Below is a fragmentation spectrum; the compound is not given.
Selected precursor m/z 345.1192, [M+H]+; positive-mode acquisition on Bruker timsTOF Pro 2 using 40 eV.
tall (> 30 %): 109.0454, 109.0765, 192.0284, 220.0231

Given [M+H]+, one obtains M = 345.1192 - 1.0073 = 344.1119 Da.
Mass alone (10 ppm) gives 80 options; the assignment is C17H17FN4OS, error +3.5 ppm, RDBE 11.
Fragment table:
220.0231 C11H7FNOS+, loss of C6H11N3
192.0284 C10H7FNS+, loss of C7H11N3O
109.0765 C6H9N2+, loss of C11H9FN2OS
109.0454 C7H6F+, loss of C10H12N4OS; fluorobenzyl
Conclusion: 2-[(2-fluorophenyl)methyl]-N-[2-(1-methyl-1H-pyrazol-5-yl)ethyl]-1,3-thiazole-5-carboxamide, C17H17FN4OS, Cn1nccc1CCNC(=O)c1cnc(Cc2ccccc2F)s1.
